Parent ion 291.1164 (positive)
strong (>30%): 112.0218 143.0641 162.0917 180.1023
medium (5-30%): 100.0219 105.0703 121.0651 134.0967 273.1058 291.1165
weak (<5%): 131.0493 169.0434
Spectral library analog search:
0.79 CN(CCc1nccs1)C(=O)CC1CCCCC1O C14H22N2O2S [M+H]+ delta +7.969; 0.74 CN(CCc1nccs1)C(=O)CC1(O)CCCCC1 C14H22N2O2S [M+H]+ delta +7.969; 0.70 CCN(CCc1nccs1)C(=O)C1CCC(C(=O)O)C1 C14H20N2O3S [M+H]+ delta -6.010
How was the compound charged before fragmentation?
[M+H]+
Proposed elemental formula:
C15H18N2O2S
MS2 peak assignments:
180.1023 C10H14NO2+, 143.0641 C6H11N2S+, 112.0218 C5H6NS+
Q: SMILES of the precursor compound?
CN(CCc1nccs1)C(=O)C(CO)c1ccccc1
What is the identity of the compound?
3-hydroxy-N-methyl-2-phenyl-N-[2-(1,3-thiazol-2-yl)ethyl]propanamide
Which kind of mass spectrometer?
Bruker timsTOF Pro 2
Energy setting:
20 eV
Collision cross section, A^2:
165.8
